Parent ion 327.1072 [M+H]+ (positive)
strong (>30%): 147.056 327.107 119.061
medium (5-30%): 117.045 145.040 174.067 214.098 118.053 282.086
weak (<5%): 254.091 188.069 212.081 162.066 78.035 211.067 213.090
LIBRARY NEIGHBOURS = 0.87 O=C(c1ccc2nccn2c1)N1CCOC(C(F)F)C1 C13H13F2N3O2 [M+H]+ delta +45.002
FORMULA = C14H13F3N4O2
FRAGMENTS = 147.056 C8H7N2O+; 119.061 C7H7N2+; 117.045 C7H5N2+
SMILES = C1C(C(N)=O)C(C(F)(F)F)CN1C(=O)c1ccc2nccn2c1
INSTRUMENT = Bruker timsTOF Pro 2
COLLISION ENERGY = 40 eV
CCS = 170.7
